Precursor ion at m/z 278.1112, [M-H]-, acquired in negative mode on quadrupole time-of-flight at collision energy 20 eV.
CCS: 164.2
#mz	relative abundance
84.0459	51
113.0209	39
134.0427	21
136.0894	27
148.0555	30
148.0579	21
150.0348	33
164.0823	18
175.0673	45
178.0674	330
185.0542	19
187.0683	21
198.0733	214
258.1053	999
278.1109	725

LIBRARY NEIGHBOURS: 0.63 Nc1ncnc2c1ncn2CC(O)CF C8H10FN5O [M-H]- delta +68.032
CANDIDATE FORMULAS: C14H15F2N3O (+0.6 ppm), C8H17N5O6 (+2.1 ppm), C13H20ClF2NO (-6.0 ppm); 18 CHNOPSFCl formulas within 10 ppm
FORMULA: C14H15F2N3O
SMILES: Fc1ccc(C2CN(Cc3c[nH]cn3)CCO2)c(F)c1
